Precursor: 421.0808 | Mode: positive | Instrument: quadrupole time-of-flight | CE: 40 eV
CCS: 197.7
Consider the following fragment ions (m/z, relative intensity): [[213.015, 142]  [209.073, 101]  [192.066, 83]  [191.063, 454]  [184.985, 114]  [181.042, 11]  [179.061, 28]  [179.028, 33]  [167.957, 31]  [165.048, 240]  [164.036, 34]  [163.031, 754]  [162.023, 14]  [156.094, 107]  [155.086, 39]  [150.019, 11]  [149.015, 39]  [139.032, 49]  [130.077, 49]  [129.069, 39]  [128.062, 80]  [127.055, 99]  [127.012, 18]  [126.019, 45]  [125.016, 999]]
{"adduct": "[M+H]+", "formula": "C20H21ClN2O2S2", "groups": "thioether, benzene ring, thiophene, pyrimidine, aryl chloride", "smiles": "CCn1c(SC(c2ccc(Cl)cc2)C2CCOCC2)nc2ccsc2c1=O", "name": "2-{[(4-chlorophenyl)(oxan-4-yl)methyl]sulfanyl}-3-ethyl-3H,4H-thieno[3,2-d]pyrimidin-4-one"}
